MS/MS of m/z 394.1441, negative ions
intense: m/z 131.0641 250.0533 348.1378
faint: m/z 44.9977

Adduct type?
[M+HCOO]-
Monoisotopic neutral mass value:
349.1460
MolecularFormula:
C17H23N3O3S
What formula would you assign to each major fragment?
348.1378 C17H22N3O3S-; 250.0533 C12H12NO3S-
Annotation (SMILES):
CCN=C1SC(C(=O)Nc2cccc(OCC)c2)CC(=O)N1CC
MS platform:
Orbitrap ID-X
Which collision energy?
NCE 15
